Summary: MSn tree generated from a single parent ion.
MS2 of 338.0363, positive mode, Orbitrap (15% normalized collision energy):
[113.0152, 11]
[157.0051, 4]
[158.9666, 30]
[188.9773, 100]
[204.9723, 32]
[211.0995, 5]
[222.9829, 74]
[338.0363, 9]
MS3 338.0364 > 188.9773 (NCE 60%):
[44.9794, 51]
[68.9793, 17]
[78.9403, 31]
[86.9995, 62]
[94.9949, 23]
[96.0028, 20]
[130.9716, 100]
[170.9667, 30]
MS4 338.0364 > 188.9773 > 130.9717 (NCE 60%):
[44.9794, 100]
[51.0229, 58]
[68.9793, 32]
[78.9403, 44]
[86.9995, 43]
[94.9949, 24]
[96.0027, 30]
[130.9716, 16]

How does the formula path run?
C14H13ClN3O3S+ -(C7H7N3O)-> C7H6ClO2S+ -(C2H2O2)-> C5H4ClS+
ADDUCT: [M+H]+
FORMULA: C14H12ClN3O3S
SMILES: COc1ccc(Cl)cc1S(=O)(=O)n1nnc2cc(C)ccc21
